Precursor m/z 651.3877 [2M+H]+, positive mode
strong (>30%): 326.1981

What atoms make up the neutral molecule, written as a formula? C18H23N5O
MS2 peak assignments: 326.1981 C18H24N5O+
Instrument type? Bruker timsTOF Pro 2
Energy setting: 20 eV
CCS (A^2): 270.9
